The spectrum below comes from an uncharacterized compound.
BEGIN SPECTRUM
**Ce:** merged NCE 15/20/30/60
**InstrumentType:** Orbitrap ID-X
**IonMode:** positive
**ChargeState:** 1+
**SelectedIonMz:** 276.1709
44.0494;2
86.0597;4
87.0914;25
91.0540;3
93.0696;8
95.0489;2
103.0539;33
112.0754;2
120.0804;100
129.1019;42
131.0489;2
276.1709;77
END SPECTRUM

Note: [M+H]+ assumed; M = 276.1709 - 1.0073 = 275.1636 Da.
Against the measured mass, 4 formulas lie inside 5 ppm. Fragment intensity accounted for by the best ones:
C15H21N3O2 +0.9 ppm, 100%
C8H21N9S -1.6 ppm, 62%
C12H22FN3O3 -3.3 ppm, 38%
C10H22ClN7 +4.0 ppm, 17%
With C15H21N3O2, the peak at m/z 129.1019 becomes C6H13N2O+; with C8H21N9S it stays unassigned.
Fragment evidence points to C15H21N3O2; deviation +0.9 ppm, 7 rings plus double bonds.
Fragments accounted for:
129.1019 C6H13N2O+, loss of C9H9NO
120.0804 C8H10N+, loss of C7H12N2O2; phenylalanine immonium
103.0539 C8H7+, loss of C7H15N3O2
93.0696 C7H9+, loss of C8H13N3O2
91.0540 C7H7+, loss of C8H15N3O2; benzyl/tropylium
87.0914 C4H11N2+, loss of C11H11NO2
86.0597 C4H8NO+, loss of C11H14N2O
All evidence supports C15H21N3O2 with the connectivity CC(=O)N1CCN(C(=O)C(N)Cc2ccccc2)CC1.
